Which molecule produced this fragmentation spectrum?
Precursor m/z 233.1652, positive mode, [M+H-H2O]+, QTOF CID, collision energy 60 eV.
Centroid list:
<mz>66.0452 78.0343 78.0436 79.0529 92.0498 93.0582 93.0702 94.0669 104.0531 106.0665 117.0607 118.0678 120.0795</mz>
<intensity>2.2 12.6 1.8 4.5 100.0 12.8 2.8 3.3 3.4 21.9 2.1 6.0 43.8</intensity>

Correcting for [M+H-H2O]+, the parent compound comes out at 233.1652 + 17.0033 = 250.1685 Da.
For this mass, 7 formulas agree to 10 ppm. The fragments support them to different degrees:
C14H22N2O2 +1.4 ppm, 74%
C11H23FN2O3 -3.1 ppm, 10%
C12H27O3P -5.2 ppm, 0%
C13H27ClO2 -5.9 ppm, 0%
C7H19FN8O +7.6 ppm, 12%
The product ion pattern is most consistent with C14H22N2O2 (mass error +1.4 ppm, RDBE 5).
Peak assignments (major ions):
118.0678 C8H8N+, loss of C6H13NO
106.0665 C7H8N+, loss of C7H13NO
93.0582 C6H7N+, loss of C8H14NO
92.0498 C6H6N+, loss of C8H15NO
78.0343 C5H4N+, loss of C9H17NO
Which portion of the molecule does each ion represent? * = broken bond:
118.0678 *CCCc1ccccn1
106.0665 *CCc1ccccn1
93.0582 *Cc1ccccn1
92.0498 *Cc1ccccn1
Top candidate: N-(2-hydroxy-3-methylbutyl)-4-(pyridin-2-yl)butanamide, C14H22N2O2, SMILES CC(C)C(O)CNC(=O)CCCc1ccccn1
